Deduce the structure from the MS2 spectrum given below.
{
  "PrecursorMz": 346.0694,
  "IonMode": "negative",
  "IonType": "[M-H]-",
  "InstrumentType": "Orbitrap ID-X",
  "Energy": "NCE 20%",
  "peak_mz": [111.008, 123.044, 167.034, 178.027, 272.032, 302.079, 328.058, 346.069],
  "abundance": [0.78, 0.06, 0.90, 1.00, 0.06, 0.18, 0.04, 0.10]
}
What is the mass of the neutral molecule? 347.0781
Best-matching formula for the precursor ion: C15H12F4NO4-
Key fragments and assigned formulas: 328.058 C15H10F4NO3-; 302.079 C14H12F4NO2-; 272.032 C15H5F3NO-; 123.044 C7H7O2-; 111.008 C5H3O3-
Formula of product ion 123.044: C7H7O2-
Losses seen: H2O (water) to 328.058; CO2 (carbon dioxide) to 302.079
What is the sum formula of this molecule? C15H13F4NO4
What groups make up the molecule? carboxylic acid, amide, benzene ring, trifluoromethyl, aryl fluoride
Compound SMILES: O=C(O)C1C2CCC(O2)C1C(=O)Nc1ccc(F)c(C(F)(F)F)c1
